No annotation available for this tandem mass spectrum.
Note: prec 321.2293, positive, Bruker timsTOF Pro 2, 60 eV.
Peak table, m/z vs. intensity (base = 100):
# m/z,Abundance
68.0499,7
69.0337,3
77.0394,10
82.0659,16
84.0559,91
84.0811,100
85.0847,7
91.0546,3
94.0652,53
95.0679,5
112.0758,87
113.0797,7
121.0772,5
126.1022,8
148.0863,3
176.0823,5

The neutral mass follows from [M+H]+ as 321.2293 - 1.0073 = 320.2220 Da.
Within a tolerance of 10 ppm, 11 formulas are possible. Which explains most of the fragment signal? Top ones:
C10H28N10S +0.3 ppm, 90%
C17H28N4O2 +2.5 ppm, 95%
C10H25FN10O +7.3 ppm, 93%
Highest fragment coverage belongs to C17H28N4O2, which deviates by +2.5 ppm and has RDBE 6.
Major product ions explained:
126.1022 C6H12N3+, loss of C11H17NO2
112.0758 C6H10NO+, loss of C11H19N3O
94.0652 C6H8N+, loss of C11H21N3O2
84.0811 C5H10N+, loss of C12H19N3O2; tetrahydropyridinium (piperidine type)
84.0559 C3H6N3+, loss of C14H23NO2
82.0659 C5H8N+, loss of C12H21N3O2
77.0394 C6H5+, loss of C11H24N4O2
Answer: C17H28N4O2, CC(C)n1nccc1NC(=O)C1CCN(C(=O)C(C)(C)C)CC1
